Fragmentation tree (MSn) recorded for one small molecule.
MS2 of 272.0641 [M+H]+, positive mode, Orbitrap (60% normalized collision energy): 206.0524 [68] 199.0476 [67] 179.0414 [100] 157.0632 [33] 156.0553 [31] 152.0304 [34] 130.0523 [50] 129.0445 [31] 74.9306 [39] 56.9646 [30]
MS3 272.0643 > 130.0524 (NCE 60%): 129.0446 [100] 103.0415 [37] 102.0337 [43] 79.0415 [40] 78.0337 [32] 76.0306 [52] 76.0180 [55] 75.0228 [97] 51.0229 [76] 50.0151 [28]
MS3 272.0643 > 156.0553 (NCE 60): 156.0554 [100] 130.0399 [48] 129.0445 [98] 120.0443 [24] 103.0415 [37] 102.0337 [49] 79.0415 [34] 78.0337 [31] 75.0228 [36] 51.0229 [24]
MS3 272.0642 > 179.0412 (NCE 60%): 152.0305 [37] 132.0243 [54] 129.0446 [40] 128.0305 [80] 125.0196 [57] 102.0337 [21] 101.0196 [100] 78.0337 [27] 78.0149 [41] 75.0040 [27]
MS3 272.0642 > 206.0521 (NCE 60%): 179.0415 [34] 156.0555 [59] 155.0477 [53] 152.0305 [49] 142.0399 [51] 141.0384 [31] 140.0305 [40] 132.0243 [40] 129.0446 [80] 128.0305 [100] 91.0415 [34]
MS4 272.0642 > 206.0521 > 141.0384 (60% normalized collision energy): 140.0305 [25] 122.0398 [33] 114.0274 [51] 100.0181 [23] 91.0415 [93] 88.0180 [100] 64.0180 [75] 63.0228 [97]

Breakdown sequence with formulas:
C11H9F3N3O2+ -(C2H3F3O2)-> C9H6N3+
C11H9F3N3O2+ -(CH3FO2)-> C10H6F2N3+
FORMULA	C11H8F3N3O2
SMILES	n12ncc(C(=O)O)c1nc(C1CC1)cc2C(F)(F)F
